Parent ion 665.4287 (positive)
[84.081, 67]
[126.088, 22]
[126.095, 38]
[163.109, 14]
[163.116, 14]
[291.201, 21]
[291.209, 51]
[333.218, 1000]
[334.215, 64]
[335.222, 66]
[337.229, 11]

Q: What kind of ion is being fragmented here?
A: [2M+H]+
Q: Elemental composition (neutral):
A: C19H28N2O3
Q: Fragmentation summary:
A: 333.218 C19H29N2O3+, 84.081 C5H10N+
Q: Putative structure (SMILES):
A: CC(=O)N1CCC(NC(=O)COc2cc(C(C)C)ccc2C)CC1
Q: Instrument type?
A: Bruker timsTOF Pro 2
Q: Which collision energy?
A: 40 eV
Q: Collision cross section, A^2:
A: 270.0
